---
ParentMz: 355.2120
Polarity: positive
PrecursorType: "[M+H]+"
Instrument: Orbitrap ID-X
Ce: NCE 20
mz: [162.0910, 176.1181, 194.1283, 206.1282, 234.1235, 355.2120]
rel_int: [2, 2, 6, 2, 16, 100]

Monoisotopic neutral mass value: 354.2056. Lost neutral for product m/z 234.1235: C8H11N. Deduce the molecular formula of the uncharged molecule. C20H26N4O2. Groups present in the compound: amide; benzene ring; piperidine; pyrimidine. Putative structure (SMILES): Cc1cccc(N(C)C(=O)Cn2c(N3CCCCC3)nc(C)cc2=O)c1. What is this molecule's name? N-METHYL-2-[4-METHYL-6-OXO-2-(PIPERIDIN-1-YL)-1,6-DIHYDROPYRIMIDIN-1-YL]-N-(3-METHYLPHENYL)ACETAMIDE.
